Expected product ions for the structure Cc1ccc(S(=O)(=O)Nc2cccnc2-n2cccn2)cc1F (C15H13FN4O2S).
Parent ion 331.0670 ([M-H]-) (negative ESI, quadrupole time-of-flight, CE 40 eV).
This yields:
abundant (30-100%): m/z 109.045, 132.057, 157.052, 159.067, 173.007, 331.066
less abundant (5-30%): m/z 240.092, 267.109
low abundance (0-5%): m/z 159.037
